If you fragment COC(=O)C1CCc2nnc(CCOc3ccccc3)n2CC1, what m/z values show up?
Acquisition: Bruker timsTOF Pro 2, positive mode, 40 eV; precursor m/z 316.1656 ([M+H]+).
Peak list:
peak_list <- data.frame(mz_values = c(82.0530, 108.0564, 109.0765, 122.0718, 134.0722, 136.0876, 137.0953, 147.0797, 150.1029, 162.1032, 164.1189, 190.0982, 222.1243, 256.1451, 284.1406, 316.1665),
  intensity_values = c(0.03, 0.04, 0.03, 0.11, 0.03, 0.69, 0.68, 0.03, 0.09, 0.66, 1.00, 0.08, 0.38, 0.13, 0.03, 0.25))
CCS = 177.2
